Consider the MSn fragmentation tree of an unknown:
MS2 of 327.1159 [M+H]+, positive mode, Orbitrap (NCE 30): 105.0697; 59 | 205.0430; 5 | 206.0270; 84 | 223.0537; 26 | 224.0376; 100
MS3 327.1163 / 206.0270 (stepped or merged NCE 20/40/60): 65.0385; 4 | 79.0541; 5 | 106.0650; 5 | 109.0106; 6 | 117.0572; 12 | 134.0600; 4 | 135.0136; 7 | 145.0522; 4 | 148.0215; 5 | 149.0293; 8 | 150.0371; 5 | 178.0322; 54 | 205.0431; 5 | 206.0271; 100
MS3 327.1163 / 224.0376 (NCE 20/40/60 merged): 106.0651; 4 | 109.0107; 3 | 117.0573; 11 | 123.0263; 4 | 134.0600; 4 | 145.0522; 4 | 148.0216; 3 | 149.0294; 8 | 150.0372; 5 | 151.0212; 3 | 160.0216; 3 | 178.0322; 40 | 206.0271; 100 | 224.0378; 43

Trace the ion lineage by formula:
C18H19N2O2S+, minus C8H11N gives C10H8NO2S+
formula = C18H18N2O2S
smiles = Cc1sc2ccn(C)c(=O)c2c1C(=O)NC(C)c1ccccc1
name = 2,5-DIMETHYL-4-OXO-N-(1-PHENYLETHYL)-4H,5H-THIENO[3,2-C]PYRIDINE-3-CARBOXAMIDE
